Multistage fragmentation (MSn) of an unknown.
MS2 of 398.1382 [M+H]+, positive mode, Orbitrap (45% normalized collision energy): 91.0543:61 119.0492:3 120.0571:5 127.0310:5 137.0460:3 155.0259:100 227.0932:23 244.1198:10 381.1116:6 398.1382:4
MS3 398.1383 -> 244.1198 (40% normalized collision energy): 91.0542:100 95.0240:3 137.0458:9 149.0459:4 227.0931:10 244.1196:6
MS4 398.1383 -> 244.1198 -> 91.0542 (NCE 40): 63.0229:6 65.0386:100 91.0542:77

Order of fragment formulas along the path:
C20H21ClN5O2+ -(C8H7ClO)-> C12H14N5O+ -(C5H7N5O)-> C7H7+
1. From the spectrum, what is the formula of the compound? C20H20ClN5O2
2. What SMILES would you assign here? NC(=O)c1cnc(NCCc2ccc(O)c(Cl)c2)nc1NCc1ccccc1
